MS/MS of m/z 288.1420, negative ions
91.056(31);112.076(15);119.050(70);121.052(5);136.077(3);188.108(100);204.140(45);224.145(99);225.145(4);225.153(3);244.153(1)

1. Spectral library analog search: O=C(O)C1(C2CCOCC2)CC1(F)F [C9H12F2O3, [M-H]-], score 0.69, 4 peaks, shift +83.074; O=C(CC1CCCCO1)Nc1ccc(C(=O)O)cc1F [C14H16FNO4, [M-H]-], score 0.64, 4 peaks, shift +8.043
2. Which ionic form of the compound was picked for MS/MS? [M-H]-
3. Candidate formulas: C14H21F2NO3 (+1.1 ppm), C17H23NOS (-2.6 ppm), C12H21ClFN5 (+8.0 ppm); 16 CHNOPSFCl formulas within 10 ppm
4. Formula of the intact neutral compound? C14H21F2NO3
5. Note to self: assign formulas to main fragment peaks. 224.145 C13H19FNO-; 204.140 C13H18NO-; 188.108 C12H14NO-; 119.050 C8H7O-; 91.056 C7H7-
6. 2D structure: CC1(C(=O)N2CCCC(C(=O)O)C2)CCC(F)(F)CC1
7. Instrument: Bruker timsTOF Pro 2
8. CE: 40 eV
9. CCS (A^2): 167.0
